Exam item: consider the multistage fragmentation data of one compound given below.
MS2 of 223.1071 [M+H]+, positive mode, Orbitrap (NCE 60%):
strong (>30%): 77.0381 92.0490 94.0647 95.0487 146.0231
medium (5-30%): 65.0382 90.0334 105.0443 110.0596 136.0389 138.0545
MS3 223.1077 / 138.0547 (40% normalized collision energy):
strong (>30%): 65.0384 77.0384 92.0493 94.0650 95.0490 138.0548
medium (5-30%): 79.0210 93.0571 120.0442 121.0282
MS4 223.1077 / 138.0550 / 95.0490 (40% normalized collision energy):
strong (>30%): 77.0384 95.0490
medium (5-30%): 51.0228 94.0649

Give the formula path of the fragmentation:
C11H15N2O3+, minus C4H7NO gives C7H8NO2+, minus CHNO gives C6H7O+
Formula: C11H14N2O3
Name: 3-{[(propan-2-yl)carbamoyl]amino}benzoic acid
Smiles: CC(C)NC(=O)Nc1cccc(C(=O)O)c1
